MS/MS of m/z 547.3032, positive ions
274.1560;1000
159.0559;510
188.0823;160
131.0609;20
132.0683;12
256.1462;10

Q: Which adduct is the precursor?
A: [2M+H]+
Q: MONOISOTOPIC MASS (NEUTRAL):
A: 273.1477
Q: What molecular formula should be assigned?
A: C15H19N3O2
Q: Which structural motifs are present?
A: amide; alcohol; benzene ring; imidazole
Q: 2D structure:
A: C(=O)(c1ccc2c(c1)ncn2C)N1CC(C(C)(C)O)C1
Q: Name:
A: 2-[1-(1-methyl-1H-1,3-benzodiazole-5-carbonyl)azetidin-3-yl]propan-2-ol
Q: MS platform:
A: Bruker timsTOF Pro 2
Q: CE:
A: 60 eV
Q: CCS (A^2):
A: 233.8
